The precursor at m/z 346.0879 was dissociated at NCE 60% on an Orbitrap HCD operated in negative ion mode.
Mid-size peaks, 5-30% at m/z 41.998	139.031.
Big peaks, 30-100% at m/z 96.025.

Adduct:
[M+Cl]-
Exact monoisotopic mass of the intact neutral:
311.1182
Which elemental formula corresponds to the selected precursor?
C16H14ClFN5O-
What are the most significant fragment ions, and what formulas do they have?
139.031 C6H4FN2O-, 96.025 C5H3FN-, 41.998 CNO-
Give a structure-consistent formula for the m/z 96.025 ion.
C5H3FN-
What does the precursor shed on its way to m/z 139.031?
C10H10ClN3
Which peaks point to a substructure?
41.998 = cyanate
Chemical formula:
C16H14FN5O
Degrees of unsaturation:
12
Which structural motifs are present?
amide, pyridine, pyrazole, aryl fluoride
Annotated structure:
Cn1cc(-c2ncccc2CNC(=O)c2cncc(F)c2)cn1
